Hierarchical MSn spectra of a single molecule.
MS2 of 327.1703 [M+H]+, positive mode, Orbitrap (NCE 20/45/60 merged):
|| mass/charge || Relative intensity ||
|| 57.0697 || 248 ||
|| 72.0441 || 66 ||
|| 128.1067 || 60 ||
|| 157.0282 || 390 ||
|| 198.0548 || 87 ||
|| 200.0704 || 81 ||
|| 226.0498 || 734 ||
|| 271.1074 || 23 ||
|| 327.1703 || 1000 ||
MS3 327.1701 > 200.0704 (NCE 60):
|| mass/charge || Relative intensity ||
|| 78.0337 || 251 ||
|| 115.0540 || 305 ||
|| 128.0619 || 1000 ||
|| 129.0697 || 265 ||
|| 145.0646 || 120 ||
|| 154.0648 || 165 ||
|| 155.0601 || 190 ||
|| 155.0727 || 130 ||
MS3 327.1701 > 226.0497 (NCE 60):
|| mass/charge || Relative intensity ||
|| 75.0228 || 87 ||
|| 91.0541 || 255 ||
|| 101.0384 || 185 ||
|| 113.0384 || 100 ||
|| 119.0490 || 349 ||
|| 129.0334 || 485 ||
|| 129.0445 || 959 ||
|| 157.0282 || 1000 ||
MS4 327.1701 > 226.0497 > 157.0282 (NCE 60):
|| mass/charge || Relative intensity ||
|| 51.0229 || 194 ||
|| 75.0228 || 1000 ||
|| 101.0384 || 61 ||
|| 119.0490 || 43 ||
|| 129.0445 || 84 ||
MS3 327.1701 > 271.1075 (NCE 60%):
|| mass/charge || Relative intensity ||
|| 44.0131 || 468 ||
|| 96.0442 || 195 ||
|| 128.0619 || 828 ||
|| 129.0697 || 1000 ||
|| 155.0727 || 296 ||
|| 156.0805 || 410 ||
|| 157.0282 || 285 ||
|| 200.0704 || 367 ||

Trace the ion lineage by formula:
C19H23N2O3+ -(C7H13NO)-> C12H10NO2+
C19H23N2O3+ -(C6H15N)-> C13H8NO3+
C19H23N2O3+ -(C4H8)-> C15H15N2O3+
1. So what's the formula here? C19H22N2O3
2. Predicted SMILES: CCCCN(CC)C(=O)c1cc2c(=O)oc3ccccc3c2n1C
3. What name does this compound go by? N-BUTYL-N-ETHYL-1-METHYL-4-OXO-1H,4H-CHROMENO[4,3-B]PYRROLE-2-CARBOXAMIDE
